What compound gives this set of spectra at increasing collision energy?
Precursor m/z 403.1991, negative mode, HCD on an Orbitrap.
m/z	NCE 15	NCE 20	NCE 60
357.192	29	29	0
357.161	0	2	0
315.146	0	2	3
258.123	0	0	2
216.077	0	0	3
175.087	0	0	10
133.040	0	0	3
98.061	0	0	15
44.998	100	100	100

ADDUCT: [M+HCOO]-
FRAGMENTS: 357.192 C19H25N4O3-, 175.087 C10H11N2O-, 98.061 C5H8NO-
FORMULA: C19H26N4O3
SMILES: c1c(C(=O)NCC(C)N2CCCCC2=O)ccc2c1NC(=O)CCN2C
NAME: 1-methyl-4-oxo-N-[2-(2-oxopiperidin-1-yl)propyl]-2,3,4,5-tetrahydro-1H-1,5-benzodiazepine-7-carboxamide
